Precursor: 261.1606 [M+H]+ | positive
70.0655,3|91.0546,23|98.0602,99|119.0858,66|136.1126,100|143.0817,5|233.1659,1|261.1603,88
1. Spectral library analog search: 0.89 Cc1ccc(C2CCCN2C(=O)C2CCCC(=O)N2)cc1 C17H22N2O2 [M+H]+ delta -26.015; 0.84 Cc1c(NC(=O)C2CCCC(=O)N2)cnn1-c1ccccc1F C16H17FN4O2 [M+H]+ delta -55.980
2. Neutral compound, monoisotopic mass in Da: 260.1525
3. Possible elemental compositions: C12H21FN2O3 (-1.1 ppm), C13H25O3P (-3.1 ppm), C15H20N2O2 (+3.3 ppm), C14H25ClO2 (-3.8 ppm), C10H20F4N2O (+8.3 ppm); 9 CHNOPSFCl formulas within 10 ppm
4. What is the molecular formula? C15H20N2O2
5. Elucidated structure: C1(C(=O)NCC(C)c2ccccc2)CCCC(=O)N1
6. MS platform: Bruker timsTOF Pro 2
7. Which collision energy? 20 eV
8. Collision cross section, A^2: 162.8
